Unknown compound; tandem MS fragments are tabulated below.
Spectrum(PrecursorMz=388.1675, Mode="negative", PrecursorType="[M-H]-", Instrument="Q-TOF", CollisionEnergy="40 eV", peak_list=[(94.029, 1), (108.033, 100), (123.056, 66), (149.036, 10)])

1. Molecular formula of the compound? C23H23N3O3
2. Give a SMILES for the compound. Cn1cc(NC(=O)C(=O)NC(CCc2ccccc2)c2ccccc2)ccc1=O
3. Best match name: N'-(1,3-diphenylpropyl)-N-(1-methyl-6-oxo-1,6-dihydropyridin-3-yl)ethanediamide
